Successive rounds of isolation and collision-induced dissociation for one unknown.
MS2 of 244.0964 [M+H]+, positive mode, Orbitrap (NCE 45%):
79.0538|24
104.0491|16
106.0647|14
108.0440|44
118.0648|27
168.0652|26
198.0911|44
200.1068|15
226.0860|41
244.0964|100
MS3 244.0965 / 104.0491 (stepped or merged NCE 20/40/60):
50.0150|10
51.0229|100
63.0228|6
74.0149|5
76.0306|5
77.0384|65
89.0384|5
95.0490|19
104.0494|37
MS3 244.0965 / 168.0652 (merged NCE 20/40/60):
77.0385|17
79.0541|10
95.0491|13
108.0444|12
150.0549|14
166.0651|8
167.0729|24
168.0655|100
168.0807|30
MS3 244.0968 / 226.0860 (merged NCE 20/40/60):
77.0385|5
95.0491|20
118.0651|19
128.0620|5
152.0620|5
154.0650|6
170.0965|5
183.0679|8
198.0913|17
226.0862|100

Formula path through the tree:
C14H14NO3+, minus C7H8O3 gives C7H6N+
C14H14NO3+, minus C6H4 gives C8H10NO3+
C14H14NO3+, minus H2O gives C14H12NO2+
1. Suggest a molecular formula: C14H13NO3
2. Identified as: 2,4-dimethyl-6-oxo-1-phenyl-1,6-dihydropyridine-3-carboxylic acid
3. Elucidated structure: Cc1cc(=O)n(-c2ccccc2)c(C)c1C(=O)O
